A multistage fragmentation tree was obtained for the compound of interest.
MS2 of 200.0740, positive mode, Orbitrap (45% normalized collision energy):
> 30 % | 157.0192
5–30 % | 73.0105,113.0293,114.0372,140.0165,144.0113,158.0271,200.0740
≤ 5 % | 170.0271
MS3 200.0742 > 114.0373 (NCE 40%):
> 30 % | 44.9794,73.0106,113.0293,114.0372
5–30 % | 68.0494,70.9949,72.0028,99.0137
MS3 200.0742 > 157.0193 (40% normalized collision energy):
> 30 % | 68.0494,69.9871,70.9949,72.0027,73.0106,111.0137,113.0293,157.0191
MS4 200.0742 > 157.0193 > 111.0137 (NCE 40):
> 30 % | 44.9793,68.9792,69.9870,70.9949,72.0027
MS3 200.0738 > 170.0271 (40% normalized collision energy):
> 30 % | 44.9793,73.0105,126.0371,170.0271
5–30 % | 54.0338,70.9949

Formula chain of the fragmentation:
C9H14NO2S+ -(C4H6O2)-> C5H8NS+
C9H14NO2S+ -(C3H7)-> C6H7NO2S+ -(CH2O2)-> C5H5NS+
C9H14NO2S+ -(C2H6)-> C7H8NO2S+
Adduct: [M+H]+
Formula: C9H13NO2S
Smiles: Cc1nc(CC(C)C)sc1C(=O)O
